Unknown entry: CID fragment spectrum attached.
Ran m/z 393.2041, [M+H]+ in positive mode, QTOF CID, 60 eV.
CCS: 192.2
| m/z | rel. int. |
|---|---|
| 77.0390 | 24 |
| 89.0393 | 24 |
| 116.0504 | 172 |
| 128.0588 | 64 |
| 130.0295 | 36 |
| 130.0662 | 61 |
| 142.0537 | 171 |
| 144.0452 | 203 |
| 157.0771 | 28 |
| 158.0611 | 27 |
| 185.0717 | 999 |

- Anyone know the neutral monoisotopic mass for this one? 392.1961
- Can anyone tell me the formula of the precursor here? C21H25N6O2+
- Note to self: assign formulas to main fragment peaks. 185.0717 C11H9N2O+, 142.0537 C9H6N2+
- Calculated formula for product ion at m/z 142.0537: C9H6N2+
- Anyone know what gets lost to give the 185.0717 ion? C10H16N4O
- Any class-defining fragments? 77.0390 = phenyl
- Molecular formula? C21H24N6O2
- What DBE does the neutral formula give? 13
- Groups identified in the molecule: amide; aniline nitrogen; benzene ring; piperazine; pyrazole; pyrimidine
- Any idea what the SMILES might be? CCOc1ccnc(N2CCN(C(=O)c3cn(C)nc3-c3ccccc3)CC2)n1
- What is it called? 4-ethoxy-2-[4-(1-methyl-3-phenyl-1H-pyrazole-4-carbonyl)piperazin-1-yl]pyrimidine
